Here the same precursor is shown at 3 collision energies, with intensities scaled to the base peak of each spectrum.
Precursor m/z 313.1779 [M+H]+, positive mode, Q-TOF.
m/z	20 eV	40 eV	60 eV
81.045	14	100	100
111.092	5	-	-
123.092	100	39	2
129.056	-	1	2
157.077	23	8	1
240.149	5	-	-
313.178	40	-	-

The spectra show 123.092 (C7H11N2+) as the strongest signal at low energy, with 81.045 (C4H5N2+) taking its place at high energy.
Assigned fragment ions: 157.077 C10H9N2+, 123.092 C7H11N2+, 81.045 C4H5N2+. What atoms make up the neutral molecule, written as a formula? C16H20N6O. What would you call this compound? {1-[4-({[1-(propan-2-yl)-1H-pyrazol-4-yl]methyl}amino)phenyl]-1H-1,2,3-triazol-4-yl}methanol. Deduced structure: CC(C)n1cc(CNc2ccc(-n3cc(CO)nn3)cc2)cn1.
